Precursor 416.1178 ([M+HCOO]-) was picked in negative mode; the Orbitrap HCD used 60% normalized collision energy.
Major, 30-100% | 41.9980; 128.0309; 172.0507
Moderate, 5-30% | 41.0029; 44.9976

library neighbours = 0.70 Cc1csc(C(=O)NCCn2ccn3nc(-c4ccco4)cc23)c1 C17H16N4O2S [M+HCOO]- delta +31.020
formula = C18H15F2N5O2
precursor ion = C19H16F2N5O4-
rdbe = 13
groups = urea, benzene ring, pyridine, aryl fluoride
smiles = O=C(NCCn1nc(-c2cccnc2)ccc1=O)Nc1ccc(F)cc1F
